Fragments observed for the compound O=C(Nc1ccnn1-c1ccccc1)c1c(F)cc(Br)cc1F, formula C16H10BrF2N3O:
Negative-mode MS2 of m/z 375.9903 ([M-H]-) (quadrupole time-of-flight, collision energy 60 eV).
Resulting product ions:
78.9191 59 Br-
170.9253 100 C6HBrF-
190.9314 52 C6H2BrF2-
Ion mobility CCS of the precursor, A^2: 174.6
